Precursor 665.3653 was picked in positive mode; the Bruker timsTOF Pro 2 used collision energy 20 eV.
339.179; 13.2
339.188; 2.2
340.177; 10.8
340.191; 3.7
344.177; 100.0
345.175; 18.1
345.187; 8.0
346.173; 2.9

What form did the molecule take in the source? [2M+Na]+
Provide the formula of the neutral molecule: C17H27N3OS
Assigned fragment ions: 344.177 C17H27N3NaOS+
